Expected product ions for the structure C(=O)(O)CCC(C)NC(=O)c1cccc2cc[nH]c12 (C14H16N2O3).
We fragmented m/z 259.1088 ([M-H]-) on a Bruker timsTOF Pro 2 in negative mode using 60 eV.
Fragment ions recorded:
strong [above 30% of base peak]: 114.035 116.051 141.046
weak [below 5%]: 96.048
CCS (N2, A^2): 159.5
